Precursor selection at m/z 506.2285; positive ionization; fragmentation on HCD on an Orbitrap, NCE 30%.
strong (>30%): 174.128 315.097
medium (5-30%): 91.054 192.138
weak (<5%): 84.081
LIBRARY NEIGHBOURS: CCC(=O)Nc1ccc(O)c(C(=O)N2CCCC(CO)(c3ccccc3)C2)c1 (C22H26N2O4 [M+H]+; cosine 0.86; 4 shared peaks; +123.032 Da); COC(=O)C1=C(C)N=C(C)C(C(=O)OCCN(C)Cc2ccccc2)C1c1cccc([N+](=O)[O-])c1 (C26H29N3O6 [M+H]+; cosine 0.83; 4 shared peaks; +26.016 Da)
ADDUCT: [M+H]+
FORMULA: C28H31N3O6
DIAGNOSTIC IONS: 91.054 = benzyl/tropylium; 84.081 = tetrahydropyridinium (piperidine type)
SMILES: COC(=O)C1=C(C)NC(C)=C(C(=O)OC2CCCN(Cc3ccccc3)C2)C1c1cccc([N+](=O)[O-])c1
NAME: Benidipine
